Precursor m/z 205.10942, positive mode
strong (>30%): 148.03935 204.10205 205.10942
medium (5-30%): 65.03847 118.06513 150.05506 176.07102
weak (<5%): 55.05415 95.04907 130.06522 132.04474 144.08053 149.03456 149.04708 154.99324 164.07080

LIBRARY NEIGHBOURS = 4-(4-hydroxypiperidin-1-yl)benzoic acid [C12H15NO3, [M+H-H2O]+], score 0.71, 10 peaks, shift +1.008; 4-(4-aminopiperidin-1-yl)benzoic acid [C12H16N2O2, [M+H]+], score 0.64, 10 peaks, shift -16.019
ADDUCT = [M]+
CANDIDATE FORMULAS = C12H15NO2 (-1.5 ppm), C7H16ClN5 (+2.7 ppm), C5H15N7S (-4.9 ppm)
FORMULA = C12H15NO2
RDBE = 6
GROUPS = carboxylic acid; aniline nitrogen; benzene ring; piperidine
SMILES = O=C(O)c1ccc(N2CCCCC2)cc1
INSTRUMENT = Orbitrap ID-X
COLLISION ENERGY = merged NCE 20/60
